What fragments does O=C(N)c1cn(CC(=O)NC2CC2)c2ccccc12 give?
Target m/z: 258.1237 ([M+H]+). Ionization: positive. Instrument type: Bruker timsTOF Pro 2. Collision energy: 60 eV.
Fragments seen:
intense: 130.066; 103.055; 77.039 | moderate: 128.050; 116.050; 102.047; 101.039; 89.039
CCS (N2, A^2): 162.1
